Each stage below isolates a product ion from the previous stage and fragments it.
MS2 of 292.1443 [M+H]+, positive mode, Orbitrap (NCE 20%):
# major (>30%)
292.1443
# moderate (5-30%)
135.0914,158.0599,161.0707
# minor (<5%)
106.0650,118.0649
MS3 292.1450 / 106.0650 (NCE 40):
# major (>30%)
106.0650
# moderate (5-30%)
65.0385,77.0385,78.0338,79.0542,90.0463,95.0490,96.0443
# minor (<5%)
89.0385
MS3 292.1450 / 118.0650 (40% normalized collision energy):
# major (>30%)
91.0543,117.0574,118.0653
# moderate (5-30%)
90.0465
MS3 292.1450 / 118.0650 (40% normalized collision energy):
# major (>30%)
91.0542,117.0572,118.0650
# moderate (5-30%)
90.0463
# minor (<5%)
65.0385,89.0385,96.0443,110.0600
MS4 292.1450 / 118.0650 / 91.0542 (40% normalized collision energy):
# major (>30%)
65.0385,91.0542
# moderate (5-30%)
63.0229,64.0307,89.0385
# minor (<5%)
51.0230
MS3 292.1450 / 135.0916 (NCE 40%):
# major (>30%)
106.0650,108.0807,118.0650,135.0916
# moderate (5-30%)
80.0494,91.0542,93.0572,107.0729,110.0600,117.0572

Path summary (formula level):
C18H18N3O+, minus C11H10N2O gives C7H8N+
C18H18N3O+, minus C10H10N2O gives C8H8N+, minus CHN gives C7H7+
C18H18N3O+, minus C10H7NO gives C8H11N2+
{"formula": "C18H17N3O", "smiles": "c1(C(=O)N2CCc3ncccc3C2)cc2cccc(C)c2[nH]1"}
